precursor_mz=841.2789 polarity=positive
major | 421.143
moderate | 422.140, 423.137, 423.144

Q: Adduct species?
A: [2M+H]+
Q: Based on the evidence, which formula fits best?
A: C23H21ClN4O2
Q: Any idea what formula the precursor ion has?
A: C46H43Cl2N8O4+
Q: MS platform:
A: Bruker timsTOF Pro 2
Q: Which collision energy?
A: 20 eV
Q: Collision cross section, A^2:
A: 275.2
